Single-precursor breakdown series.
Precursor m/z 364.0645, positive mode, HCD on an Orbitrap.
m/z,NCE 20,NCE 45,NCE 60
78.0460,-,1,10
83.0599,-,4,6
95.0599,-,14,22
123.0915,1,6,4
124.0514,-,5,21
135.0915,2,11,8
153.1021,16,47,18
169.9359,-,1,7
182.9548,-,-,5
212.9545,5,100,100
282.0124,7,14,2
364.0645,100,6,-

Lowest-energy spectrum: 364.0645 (C16H19BrN3O2+) on top. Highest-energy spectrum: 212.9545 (C8H6BrO2+) on top.
Question: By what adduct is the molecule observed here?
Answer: [M+H]+
Question: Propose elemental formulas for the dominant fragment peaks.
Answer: 282.0124 C12H13BrNO2+; 212.9545 C8H6BrO2+; 135.0915 C8H11N2+; 95.0599 C5H7N2+
Question: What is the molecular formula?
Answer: C16H18BrN3O2
Question: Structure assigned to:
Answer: 1-{[1-(2-bromo-5-methoxybenzoyl)azetidin-3-yl]methyl}-4-methyl-1H-pyrazole
Question: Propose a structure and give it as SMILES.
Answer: N1(C(=O)c2cc(OC)ccc2Br)CC(Cn2cc(C)cn2)C1
